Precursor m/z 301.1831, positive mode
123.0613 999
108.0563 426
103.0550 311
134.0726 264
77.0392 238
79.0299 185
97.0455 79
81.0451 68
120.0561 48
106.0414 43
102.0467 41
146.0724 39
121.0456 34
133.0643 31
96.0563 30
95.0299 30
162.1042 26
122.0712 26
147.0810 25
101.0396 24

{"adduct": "[M+H]+", "candidate_formulas": "C17H21FN4 (+2.7 ppm), C16H26ClFN2 (-3.4 ppm), C9H20N10O2 (-4.2 ppm), C16H25FO4 (+7.1 ppm); 16 CHNOPSFCl formulas within 10 ppm", "formula": "C17H21FN4", "diagnostic_ions": "77.0392 = phenyl", "smiles": "Cc1cc(CNC2CCN(c3ncccn3)CC2)ccc1F", "name": "N-[(4-fluoro-3-methylphenyl)methyl]-1-(pyrimidin-2-yl)piperidin-4-amine", "instrument": "Bruker timsTOF Pro 2", "collision_energy": "60 eV", "ccs": "173.0"}
